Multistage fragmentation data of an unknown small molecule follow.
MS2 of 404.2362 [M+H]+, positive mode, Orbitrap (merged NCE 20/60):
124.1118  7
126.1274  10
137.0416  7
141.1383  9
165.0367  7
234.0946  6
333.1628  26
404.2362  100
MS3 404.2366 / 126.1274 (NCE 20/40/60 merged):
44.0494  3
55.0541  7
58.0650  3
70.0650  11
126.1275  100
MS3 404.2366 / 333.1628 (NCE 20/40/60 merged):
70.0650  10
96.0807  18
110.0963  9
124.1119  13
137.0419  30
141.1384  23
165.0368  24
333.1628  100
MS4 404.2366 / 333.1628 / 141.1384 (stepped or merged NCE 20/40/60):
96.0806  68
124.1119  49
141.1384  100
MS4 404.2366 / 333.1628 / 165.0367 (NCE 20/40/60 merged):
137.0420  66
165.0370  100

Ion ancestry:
C22H34N3O2S+, minus C14H18N2O2S gives C8H16N+
C22H34N3O2S+, minus C4H9N gives C18H25N2O2S+, minus C10H8O2S gives C8H17N2+
C22H34N3O2S+, minus C4H9N gives C18H25N2O2S+, minus C9H16N2O gives C9H9OS+
{"formula": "C22H33N3O2S", "smiles": "c12cc(C(=O)N3CCCC3)sc1CCC(C(=O)NCCC1CCN(C)CC1)C2"}
